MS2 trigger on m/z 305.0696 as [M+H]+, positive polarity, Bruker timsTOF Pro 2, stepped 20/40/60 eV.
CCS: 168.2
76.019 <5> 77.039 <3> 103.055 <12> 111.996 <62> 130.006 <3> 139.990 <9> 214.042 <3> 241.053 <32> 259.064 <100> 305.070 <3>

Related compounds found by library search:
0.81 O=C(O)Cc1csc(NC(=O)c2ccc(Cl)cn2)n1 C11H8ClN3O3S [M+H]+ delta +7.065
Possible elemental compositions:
C15H13ClN2O3 (+2.8 ppm), C10H14Cl2N6O (+5.6 ppm), C10H19ClF2N2S2 (-7.6 ppm); 68 CHNOPSFCl formulas within 10 ppm
So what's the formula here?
C15H13ClN2O3
For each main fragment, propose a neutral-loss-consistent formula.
259.064 C14H12ClN2O+, 241.053 C14H10ClN2+, 111.996 C5H3ClN+
Structure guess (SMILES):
O=C(NC(Cc1ccccc1)C(=O)O)c1cc(Cl)ccn1
